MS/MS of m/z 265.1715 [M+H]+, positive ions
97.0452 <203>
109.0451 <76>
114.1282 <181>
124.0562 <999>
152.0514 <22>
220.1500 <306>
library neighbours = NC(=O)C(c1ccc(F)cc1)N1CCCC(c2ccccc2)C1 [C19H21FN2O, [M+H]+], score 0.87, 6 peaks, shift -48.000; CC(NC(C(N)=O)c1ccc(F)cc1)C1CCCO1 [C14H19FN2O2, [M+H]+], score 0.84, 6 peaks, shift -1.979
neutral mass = 264.1638
formula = C15H21FN2O
rdbe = 6
smiles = C1C(C)CC(C)CN1C(C(N)=O)c1ccc(F)cc1
name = 2-(3,5-dimethylpiperidin-1-yl)-2-(4-fluorophenyl)acetamide
instrument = Bruker timsTOF Pro 2
collision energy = 40 eV
ccs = 160.6
